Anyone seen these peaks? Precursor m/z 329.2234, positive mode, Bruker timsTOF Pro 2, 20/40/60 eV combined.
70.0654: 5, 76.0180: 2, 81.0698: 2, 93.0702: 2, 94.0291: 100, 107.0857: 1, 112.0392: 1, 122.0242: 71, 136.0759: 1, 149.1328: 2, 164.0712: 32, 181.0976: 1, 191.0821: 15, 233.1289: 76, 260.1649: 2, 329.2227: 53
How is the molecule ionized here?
[M+H-H2O]+
Molecule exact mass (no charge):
346.2256
Which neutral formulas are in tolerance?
C20H30N2O3 (+3.0 ppm), C17H34N2O3S (-6.7 ppm), C20H33ClF2 (+8.1 ppm); 19 CHNOPSFCl formulas within 10 ppm
Neutral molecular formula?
C20H30N2O3
Loss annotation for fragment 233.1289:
C7H12
Which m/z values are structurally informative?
70.0654 = pyrrolinium (proline/pyrrolidine immonium)
What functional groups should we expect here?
amide, alcohol, pyridine, pyrrolidine
Structure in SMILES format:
CC(C)Oc1ccc(C(=O)N2CCCC2C2CCCCC2(C)O)nc1
Name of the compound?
1-methyl-2-{1-[5-(propan-2-yloxy)pyridine-2-carbonyl]pyrrolidin-2-yl}cyclohexan-1-ol
